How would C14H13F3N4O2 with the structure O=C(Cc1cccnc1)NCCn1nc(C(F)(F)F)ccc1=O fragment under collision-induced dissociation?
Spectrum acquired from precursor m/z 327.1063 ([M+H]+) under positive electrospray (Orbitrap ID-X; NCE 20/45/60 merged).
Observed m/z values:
       m/z        int
  327.1062        100
   92.0493         54
  191.0426         47
  120.0442         39
  163.0865         19
  165.0269          5
   65.0385          5
   44.0495          3
  208.0692          2
   93.0571          2
  110.0599          2
